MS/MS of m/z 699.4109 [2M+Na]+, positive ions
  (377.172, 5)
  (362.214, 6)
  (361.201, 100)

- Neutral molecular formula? C20H26N4O
- Major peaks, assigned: 361.201 C20H26N4NaO+
- Instrument: Bruker timsTOF Pro 2
- Which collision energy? 20 eV
- Collision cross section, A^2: 255.1
